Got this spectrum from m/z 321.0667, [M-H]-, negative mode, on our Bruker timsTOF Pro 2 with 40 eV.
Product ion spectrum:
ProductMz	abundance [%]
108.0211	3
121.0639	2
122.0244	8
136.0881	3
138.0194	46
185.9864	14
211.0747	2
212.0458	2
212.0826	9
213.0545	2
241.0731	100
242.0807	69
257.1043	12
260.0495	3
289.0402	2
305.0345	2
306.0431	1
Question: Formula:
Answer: C13H14N4O4S
Question: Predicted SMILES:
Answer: CN(C)c1ccc(NS(=O)(=O)c2ccc([N+](=O)[O-])cc2)cn1
Question: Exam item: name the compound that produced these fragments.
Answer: N-[6-(dimethylamino)pyridin-3-yl]-4-nitrobenzene-1-sulfonamide
